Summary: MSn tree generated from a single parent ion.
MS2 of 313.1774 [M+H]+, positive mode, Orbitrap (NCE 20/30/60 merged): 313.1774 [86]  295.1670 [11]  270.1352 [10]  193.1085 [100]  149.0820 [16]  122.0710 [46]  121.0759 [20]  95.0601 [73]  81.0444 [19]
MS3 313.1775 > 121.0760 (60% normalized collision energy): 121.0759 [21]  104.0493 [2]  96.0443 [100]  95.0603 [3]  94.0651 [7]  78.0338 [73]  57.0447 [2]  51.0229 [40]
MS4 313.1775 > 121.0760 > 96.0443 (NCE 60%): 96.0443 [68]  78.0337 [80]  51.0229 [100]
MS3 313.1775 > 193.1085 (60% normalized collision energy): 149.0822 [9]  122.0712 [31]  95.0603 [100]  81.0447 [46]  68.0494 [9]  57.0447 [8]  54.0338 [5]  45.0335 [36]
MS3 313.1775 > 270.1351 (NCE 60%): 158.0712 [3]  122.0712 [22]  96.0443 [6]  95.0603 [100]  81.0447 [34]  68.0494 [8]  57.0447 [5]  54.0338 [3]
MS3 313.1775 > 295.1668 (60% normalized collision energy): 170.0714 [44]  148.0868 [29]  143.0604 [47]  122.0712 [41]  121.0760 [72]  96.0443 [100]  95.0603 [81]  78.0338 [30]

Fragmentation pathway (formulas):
C16H21N6O+ -(C9H12N4O)-> C7H9N2+
C16H21N6O+ -(C7H8N2)-> C9H13N4O+
C16H21N6O+ -(C2H5N)-> C14H16N5O+
C16H21N6O+ -(H2O)-> C16H19N6+
Write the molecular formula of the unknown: C16H20N6O. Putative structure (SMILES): n1c(C(=O)N2CCN(c3ccccn3)CC2)cc(C)nc1NC.
